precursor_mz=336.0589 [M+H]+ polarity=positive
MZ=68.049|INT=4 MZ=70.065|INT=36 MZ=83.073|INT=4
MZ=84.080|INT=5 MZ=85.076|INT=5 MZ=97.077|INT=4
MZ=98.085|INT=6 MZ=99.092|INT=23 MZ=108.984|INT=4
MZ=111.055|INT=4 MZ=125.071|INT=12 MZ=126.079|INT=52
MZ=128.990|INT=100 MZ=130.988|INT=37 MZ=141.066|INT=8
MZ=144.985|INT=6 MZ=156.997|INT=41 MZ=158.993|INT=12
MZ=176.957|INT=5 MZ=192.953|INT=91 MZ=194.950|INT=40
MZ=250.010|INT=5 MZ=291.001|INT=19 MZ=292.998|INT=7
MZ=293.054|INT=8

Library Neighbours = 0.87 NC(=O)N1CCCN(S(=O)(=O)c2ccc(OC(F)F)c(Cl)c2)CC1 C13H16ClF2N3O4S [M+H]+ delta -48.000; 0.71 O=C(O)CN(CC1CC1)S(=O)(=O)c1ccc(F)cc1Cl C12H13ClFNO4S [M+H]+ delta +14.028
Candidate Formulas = C11H7F2N9S (+0.9 ppm), C12H15ClFN3O3S (+2.9 ppm), C10H17ClF2NO5P (+4.6 ppm), C17H9N3O5 (-7.8 ppm); 96 CHNOPSFCl formulas within 10 ppm
Formula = C12H15ClFN3O3S
Precursor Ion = C12H16ClFN3O3S+
Groups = sulfonamide, urea, benzene ring, aryl fluoride, aryl chloride
Smiles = c1(F)ccc(Cl)c(S(=O)(=O)N2CCCN(C(N)=O)CC2)c1
Name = 4-(2-chloro-5-fluorobenzenesulfonyl)-1,4-diazepane-1-carboxamide
Instrument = Bruker timsTOF Pro 2
Collision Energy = 40 eV
Ccs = 165.2
